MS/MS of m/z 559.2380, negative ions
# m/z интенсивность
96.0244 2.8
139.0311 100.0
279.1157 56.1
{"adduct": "[2M-H]-", "formula": "C14H17FN2O3", "fragments": "139.0311 C6H4FN2O-", "groups": "carboxylic acid, amide, pyridine, aryl fluoride", "name": "1-{[(5-fluoropyridin-3-yl)formamido]methyl}cyclohexane-1-carboxylic acid", "smiles": "O=C(NCC1(C(=O)O)CCCCC1)c1cncc(F)c1", "instrument": "Bruker timsTOF Pro 2", "collision_energy": "60 eV", "ccs": "224.0"}
